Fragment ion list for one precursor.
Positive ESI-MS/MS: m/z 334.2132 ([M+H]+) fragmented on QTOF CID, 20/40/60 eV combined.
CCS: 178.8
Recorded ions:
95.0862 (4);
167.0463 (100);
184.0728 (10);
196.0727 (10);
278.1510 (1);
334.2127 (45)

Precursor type [M+H]+; M(neutral) = 334.2132 - 1.0073 = 333.2059 Da.
Taking C18H27N3O3 from the 17 candidates at 10 ppm (+2.0 ppm error, RDBE 7).
Can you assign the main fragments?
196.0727 C8H10N3O3+, loss of C10H18
184.0728 C7H10N3O3+, loss of C11H18
167.0463 C7H7N2O3+, loss of C11H21N
95.0862 C7H11+, loss of C11H17N3O3
The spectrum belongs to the C18H27N3O3 compound CC(C)C1N(C(=O)c2c(OC)ncnc2OC)CC12CCCCC2.
Stereo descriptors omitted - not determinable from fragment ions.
